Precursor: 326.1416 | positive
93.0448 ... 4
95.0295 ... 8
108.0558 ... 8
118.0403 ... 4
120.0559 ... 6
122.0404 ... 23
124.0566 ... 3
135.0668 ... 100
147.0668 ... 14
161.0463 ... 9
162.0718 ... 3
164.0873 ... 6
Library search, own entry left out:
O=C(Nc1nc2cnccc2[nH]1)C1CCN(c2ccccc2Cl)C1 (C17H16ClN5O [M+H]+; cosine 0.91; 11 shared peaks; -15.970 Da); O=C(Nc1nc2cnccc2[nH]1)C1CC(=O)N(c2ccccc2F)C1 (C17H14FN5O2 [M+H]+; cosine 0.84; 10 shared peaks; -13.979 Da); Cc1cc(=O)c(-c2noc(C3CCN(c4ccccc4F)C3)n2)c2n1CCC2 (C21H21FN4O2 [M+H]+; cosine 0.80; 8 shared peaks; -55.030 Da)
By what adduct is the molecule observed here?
[M+H]+
Best-fit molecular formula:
C17H16FN5O
Annotation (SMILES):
N(C(=O)C1CCN(c2ccccc2F)C1)c1nc2cnccc2[nH]1
Instrument:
Bruker timsTOF Pro 2
Which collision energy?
60 eV
CCS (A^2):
179.9
